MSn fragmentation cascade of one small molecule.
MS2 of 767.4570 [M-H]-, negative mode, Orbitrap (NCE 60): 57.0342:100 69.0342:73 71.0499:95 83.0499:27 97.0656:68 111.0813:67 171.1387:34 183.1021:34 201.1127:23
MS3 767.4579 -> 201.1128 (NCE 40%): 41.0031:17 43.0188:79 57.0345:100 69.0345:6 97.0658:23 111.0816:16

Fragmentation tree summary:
C41H67O13- -(C31H50O9)-> C10H17O4-
Question: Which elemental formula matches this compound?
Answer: C41H68O13
Question: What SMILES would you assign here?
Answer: CCC(O)CC1CCC(C(C)C(=O)OC(C)CC2CCC(C(C)C(=O)OC(C)CC3CCC(C(C)C(=O)OC(C)CC4CCC(C(C)C(=O)O)O4)O3)O2)O1
